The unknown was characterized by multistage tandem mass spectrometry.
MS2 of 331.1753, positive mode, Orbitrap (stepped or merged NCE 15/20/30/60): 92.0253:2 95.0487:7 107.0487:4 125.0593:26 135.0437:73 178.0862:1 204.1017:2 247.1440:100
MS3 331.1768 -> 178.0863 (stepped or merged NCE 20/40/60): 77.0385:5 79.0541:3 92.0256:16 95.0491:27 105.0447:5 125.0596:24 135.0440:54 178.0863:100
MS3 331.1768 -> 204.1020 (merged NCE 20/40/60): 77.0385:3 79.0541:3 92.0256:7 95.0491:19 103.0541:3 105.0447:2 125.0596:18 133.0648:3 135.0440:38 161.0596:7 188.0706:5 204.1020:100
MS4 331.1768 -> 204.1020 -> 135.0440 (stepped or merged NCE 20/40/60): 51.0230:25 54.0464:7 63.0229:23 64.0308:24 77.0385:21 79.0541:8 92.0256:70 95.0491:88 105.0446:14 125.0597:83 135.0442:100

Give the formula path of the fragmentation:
C17H23N4O3+ -(C7H11N3O)-> C10H12NO2+
C17H23N4O3+ -(C5H9N3O)-> C12H14NO2+ -(C4H7N)-> C8H7O2+
Adduct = [M+H]+
Formula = C17H22N4O3
Smiles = COc1cccc(C(=O)N2CCN(C(C)c3nc(C)no3)CC2)c1
